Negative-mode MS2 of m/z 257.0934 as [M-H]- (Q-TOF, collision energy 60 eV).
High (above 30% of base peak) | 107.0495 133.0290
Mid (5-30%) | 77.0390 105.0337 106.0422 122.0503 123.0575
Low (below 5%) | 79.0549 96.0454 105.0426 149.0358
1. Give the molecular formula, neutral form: C14H14N2O3
2. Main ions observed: 133.0290 C8H5O2-, 123.0575 C6H7N2O-, 107.0495 C7H7O-, 106.0422 C7H6O-, 77.0390 C6H5-
3. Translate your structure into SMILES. Cc1cc(NC(=O)Cc2ccccc2O)c[nH]c1=O
4. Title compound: 2-(2-hydroxyphenyl)-N-(5-methyl-6-oxo-1,6-dihydropyridin-3-yl)acetamide
